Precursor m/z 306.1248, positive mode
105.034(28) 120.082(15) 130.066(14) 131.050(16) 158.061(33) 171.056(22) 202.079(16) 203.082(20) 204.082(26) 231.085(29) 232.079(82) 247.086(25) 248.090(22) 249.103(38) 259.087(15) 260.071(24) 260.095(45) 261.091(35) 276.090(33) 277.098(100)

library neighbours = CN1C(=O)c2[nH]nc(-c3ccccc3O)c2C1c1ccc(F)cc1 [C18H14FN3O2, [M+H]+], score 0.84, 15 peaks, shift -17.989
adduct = [M+H]+
neutral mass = 305.1164
formula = C18H15N3O2
smiles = CN1C(=O)c2[nH]nc(-c3ccccc3O)c2C1c1ccccc1
name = 3-(2-hydroxyphenyl)-5-methyl-4-phenyl-1H,4H,5H,6H-pyrrolo[3,4-c]pyrazol-6-one
instrument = Bruker timsTOF Pro 2
collision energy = 40 eV
